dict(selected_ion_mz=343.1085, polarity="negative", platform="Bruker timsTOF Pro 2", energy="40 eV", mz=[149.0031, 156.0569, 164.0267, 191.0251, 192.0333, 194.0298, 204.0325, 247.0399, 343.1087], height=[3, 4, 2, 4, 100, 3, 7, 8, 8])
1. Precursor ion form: [M-H]-
2. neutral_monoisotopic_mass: 344.1152
3. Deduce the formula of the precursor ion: C16H16ClN6O-
4. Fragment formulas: 247.0399 C11H8ClN4O-, 204.0325 C10H7ClN3-, 192.0333 C9H7ClN3-, 156.0569 C9H6N3-
5. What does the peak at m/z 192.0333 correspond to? C9H7ClN3-
6. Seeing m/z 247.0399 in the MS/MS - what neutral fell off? C5H8N2
7. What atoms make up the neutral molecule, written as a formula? C16H17ClN6O
8. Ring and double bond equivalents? 11
9. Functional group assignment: amide; benzene ring; pyrazole; aryl chloride
10. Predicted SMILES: n1c(C(=O)NCCc2nc(-c3ccc(Cl)cc3)n[nH]2)c(C)cn1C
